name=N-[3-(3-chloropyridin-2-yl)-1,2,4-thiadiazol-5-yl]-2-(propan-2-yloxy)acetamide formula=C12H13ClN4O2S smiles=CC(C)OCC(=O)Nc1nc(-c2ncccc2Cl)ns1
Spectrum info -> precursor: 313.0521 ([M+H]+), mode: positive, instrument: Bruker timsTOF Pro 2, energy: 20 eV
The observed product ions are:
intense (above 30% of base peak): 271.0056 313.0525. moderate (5-30%): 213.0000 225.0001 252.9950.
Collision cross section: 171.6
